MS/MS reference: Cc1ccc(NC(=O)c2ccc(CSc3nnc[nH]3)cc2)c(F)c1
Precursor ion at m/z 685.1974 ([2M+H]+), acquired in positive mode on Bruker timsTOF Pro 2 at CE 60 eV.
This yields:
90.0466 6
118.0414 55
119.0494 52
149.0060 28
190.0443 3
214.1029 26
242.0979 100
CCS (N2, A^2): 253.4
